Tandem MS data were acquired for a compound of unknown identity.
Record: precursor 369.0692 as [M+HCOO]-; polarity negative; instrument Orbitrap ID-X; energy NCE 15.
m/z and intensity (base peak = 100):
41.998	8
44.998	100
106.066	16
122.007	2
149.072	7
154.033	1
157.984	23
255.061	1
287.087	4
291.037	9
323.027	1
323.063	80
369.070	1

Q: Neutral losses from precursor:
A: CH2O2 (formic acid from the adduct) to 323.063
Q: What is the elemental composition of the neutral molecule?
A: C15H17ClN2O2S
Q: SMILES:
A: COC(CNC(=O)Nc1ccccc1C)c1ccc(Cl)s1
